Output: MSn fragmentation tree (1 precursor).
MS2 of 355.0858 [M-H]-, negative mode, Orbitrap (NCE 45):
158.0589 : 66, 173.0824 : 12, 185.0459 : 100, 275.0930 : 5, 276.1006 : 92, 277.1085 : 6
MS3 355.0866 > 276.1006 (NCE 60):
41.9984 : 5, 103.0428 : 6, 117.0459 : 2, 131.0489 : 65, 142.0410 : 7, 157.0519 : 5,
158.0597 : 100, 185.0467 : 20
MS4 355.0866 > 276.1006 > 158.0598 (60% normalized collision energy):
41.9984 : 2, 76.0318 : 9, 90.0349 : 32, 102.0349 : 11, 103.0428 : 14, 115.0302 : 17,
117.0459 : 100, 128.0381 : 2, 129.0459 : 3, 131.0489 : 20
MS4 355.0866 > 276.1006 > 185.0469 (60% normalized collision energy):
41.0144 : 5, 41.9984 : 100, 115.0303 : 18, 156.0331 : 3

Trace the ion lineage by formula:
C17H15N4O3S- -(CH3O2S)-> C16H12N4O- -(C8H6O)-> C8H6N4-
C17H15N4O3S- -(CH3O2S)-> C16H12N4O- -(C7H7)-> C9H5N4O-
Candidate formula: C17H16N4O3S. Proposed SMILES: CS(=O)(=O)Cc1ccc(C(=O)Nc2cccc(-c3ncn[nH]3)c2)cc1.
